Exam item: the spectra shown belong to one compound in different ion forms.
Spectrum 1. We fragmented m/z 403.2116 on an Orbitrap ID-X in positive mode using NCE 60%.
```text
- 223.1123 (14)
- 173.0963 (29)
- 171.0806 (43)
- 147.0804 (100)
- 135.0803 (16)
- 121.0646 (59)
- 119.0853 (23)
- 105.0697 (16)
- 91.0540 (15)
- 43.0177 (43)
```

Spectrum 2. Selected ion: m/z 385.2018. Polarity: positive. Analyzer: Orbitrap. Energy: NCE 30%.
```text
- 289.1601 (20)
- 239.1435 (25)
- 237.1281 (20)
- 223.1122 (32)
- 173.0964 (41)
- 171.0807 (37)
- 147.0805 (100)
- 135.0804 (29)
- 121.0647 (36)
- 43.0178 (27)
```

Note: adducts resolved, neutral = 402.2043 from 403.2116 as [M+H]+, 402.2051 from 385.2018 as [M+H-H2O]+.
{"formula": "C23H30O6", "fragments": "from the [M+H]+ precursor, 173.0963 C12H13O+, 171.0806 C12H11O+, 147.0804 C10H11O+, 121.0646 C8H9O+, 43.0177 C2H3O+", "class": "Lipids and lipid-like molecules > Steroids and steroid derivatives > Pregnane steroids", "np_class": "Terpenoids / Steroids", "name": "prednisolone acetate", "smiles": "CC(=O)OCC(=O)C1(O)CCC2C3CCC4=CC(=O)C=CC4(C)C3C(O)CC21C", "reported_from": "Rehmannia glutinosa"}
